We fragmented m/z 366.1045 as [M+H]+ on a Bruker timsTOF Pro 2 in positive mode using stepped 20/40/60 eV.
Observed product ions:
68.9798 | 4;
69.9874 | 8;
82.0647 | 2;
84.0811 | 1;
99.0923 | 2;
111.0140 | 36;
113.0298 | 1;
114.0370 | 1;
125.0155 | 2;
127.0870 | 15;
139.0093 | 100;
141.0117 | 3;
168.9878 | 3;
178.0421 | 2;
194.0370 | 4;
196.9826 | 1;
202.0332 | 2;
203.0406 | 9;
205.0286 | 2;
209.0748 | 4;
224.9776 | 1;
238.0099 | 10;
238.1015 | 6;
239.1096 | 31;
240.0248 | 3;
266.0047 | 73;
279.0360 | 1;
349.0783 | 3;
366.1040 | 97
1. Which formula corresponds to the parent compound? C17H20ClN3O2S
2. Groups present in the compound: amide, primary amine, benzene ring, pyrrolidine, thiazole, aryl chloride
3. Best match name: 1-(1-{2-[(4-chlorophenoxy)methyl]-4-methyl-1,3-thiazole-5-carbonyl}pyrrolidin-3-yl)methanamine
4. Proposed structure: Cc1nc(COc2ccc(Cl)cc2)sc1C(=O)N1CCC(CN)C1
